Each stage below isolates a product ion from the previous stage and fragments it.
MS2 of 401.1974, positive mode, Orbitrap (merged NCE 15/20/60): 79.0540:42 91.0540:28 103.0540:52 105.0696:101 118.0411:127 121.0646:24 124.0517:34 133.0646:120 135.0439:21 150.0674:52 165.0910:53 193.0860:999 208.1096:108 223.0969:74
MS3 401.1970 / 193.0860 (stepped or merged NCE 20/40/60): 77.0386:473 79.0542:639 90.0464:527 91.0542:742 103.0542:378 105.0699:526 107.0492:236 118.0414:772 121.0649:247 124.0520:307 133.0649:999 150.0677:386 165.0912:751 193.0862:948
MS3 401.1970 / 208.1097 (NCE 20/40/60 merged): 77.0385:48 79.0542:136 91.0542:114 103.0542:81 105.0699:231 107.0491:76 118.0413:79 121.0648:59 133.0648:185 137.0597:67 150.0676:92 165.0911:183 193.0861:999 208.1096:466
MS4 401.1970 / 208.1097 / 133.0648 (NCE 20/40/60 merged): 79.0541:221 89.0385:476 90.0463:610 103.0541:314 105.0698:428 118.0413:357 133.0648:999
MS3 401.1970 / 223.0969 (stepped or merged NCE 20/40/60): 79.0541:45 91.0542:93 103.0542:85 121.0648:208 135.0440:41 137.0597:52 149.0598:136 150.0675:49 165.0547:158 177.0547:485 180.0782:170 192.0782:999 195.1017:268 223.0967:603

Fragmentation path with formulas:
C23H29O6+, minus C12H16O3 gives C11H13O3+
C23H29O6+, minus C11H13O3 gives C12H16O3+, minus C3H7O2 gives C9H9O+
C23H29O6+, minus C11H14O2 gives C12H15O4+
{"adduct": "[M+H-H2O]+", "formula": "C23H30O7", "np_class": "Shikimates and Phenylpropanoids; Lignans", "smiles": "C=CCc1cc(OC)c(OC(C)C(O)c2cc(OC)c(OC)c(OC)c2)c(OC)c1", "name": "2-(4-Allyl-2,6-dimethoxyphenoxy)-1-(3,4,5-trimethoxyphenyl)-1-propanol"}
